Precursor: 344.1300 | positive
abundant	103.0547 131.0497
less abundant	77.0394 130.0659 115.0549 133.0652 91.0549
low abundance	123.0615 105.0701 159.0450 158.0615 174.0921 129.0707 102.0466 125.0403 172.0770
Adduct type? [M+H]+. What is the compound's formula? C19H18FNO4. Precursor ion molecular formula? C19H19FNO4+. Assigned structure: O=C(O)c1ccccc1CCC(=O)N1CCOc2ccc(F)cc2C1. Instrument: Bruker timsTOF Pro 2. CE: 60 eV. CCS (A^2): 174.6.
